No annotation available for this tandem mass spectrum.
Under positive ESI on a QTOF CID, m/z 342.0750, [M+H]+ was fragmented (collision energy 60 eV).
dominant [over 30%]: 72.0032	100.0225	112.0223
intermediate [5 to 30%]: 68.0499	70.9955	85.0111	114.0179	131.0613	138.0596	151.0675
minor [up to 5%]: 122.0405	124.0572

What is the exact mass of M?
341.0668
What's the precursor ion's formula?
C14H17FN3O2S2+
Fragment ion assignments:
151.0675 C8H8FN2+; 124.0572 C7H7FN+
Note: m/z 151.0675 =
C8H8FN2+
Fragment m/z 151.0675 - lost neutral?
C6H9NO2S2
Molecular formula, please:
C14H16FN3O2S2
Rings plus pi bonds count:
8
Functional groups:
aniline nitrogen; sulfonamide; benzene ring; thiazole; aryl fluoride
Canonical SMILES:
Cc1csc(CNc2ccc(F)c(N3CCCS3(=O)=O)c2)n1
Name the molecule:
2-(2-fluoro-5-{[(4-methyl-1,3-thiazol-2-yl)methyl]amino}phenyl)-1lambda6,2-thiazolidine-1,1-dione
